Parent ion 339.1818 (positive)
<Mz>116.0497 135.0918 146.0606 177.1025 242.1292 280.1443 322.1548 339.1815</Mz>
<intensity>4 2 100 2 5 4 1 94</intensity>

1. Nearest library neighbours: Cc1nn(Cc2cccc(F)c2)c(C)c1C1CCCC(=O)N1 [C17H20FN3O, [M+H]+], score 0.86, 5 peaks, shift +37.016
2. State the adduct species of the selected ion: [M+H]+
3. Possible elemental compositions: C10H24FN8O2P (+0.4 ppm), C19H22N4O2 (+0.7 ppm), C16H31FO2S2 (-1.3 ppm), C14H23ClN8 (+3.3 ppm), C12H27N4O5P (+7.7 ppm); 38 CHNOPSFCl formulas within 10 ppm
4. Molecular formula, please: C19H22N4O2
5. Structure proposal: COc1cc(C#N)ccc1Cn1nc(C)c(C2CCCC(=O)N2)c1C
6. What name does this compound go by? 4-{[3,5-dimethyl-4-(6-oxopiperidin-2-yl)-1H-pyrazol-1-yl]methyl}-3-methoxybenzonitrile
7. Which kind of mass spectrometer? Bruker timsTOF Pro 2
8. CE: 20 eV
9. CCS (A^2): 190.4
